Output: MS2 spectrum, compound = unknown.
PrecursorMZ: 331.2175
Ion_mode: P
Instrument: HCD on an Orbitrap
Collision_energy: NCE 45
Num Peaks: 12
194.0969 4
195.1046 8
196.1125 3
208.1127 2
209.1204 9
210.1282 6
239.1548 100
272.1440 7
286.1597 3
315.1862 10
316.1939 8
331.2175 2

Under [M+H]+, neutral M equals 331.2175 - 1.0073 = 330.2102 Da.
Note: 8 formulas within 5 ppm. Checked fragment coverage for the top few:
C20H27FN2O -1.6 ppm, 79%
C23H26N2 +1.9 ppm, 100%
C13H24F2N8 +3.1 ppm, 100%
Tie-break: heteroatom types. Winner C23H26N2 (+1.9 ppm, RDBE 12); runner-up C13H24F2N8 needs more element kinds.
My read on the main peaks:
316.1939 C22H24N2+, loss of a methyl radical (CH3)
315.1862 C22H23N2+, loss of CH4
286.1597 C21H20N+, loss of dimethylamine or ethylamine (C2H7N)
272.1440 C20H18N+, loss of C3H9N
239.1548 C16H19N2+, loss of C7H8
210.1282 C15H16N+, loss of C8H11N
209.1204 C15H15N+, loss of C8H12N
195.1046 C14H13N+, loss of C9H14N
194.0969 C14H12N+, loss of C9H15N
So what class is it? Triphenyl compounds
Identification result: Leucomalachite green (C23H26N2) with SMILES CN(C)c1ccc(C(c2ccccc2)c2ccc(N(C)C)cc2)cc1.
